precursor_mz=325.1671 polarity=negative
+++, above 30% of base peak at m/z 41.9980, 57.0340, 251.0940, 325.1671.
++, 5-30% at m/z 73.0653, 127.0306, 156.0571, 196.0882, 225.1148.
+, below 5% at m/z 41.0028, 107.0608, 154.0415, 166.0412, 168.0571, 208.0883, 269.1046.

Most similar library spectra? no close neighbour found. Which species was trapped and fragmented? [M-H]-. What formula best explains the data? C15H23FN4O3. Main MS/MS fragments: 73.0653 C4H9O-; 57.0340 C3H5O-; 41.9980 CNO-. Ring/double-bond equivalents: 6. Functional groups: carbamate; pyrimidine; aryl fluoride. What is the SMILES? Cc1nc(N(C)CC2CN(C(=O)OC(C)(C)C)C2)[nH]c(=O)c1F. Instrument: Orbitrap ID-X. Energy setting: stepped or merged NCE 15/20/30/60.
